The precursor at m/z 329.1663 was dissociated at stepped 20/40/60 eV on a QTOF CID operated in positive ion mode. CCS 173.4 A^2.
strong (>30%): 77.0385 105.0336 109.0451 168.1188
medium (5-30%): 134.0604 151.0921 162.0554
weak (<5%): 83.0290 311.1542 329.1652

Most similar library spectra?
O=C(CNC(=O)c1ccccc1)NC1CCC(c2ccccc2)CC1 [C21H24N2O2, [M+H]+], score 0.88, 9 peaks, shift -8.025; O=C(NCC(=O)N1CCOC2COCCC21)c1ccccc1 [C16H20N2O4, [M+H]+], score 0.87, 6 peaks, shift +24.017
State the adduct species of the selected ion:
[M+H]+
Which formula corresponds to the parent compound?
C19H21FN2O2
Fragment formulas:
168.1188 C10H15FN+, 162.0554 C9H8NO2+, 151.0921 C10H12F+, 134.0604 C8H8NO+, 109.0451 C7H6F+, 105.0336 C7H5O+, 77.0385 C6H5+
Are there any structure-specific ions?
109.0451 = fluorobenzyl; 105.0336 = benzoyl; 77.0385 = phenyl
How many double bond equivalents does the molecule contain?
10
Write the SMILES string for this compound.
CC(CCc1cccc(F)c1)NC(=O)CNC(=O)c1ccccc1
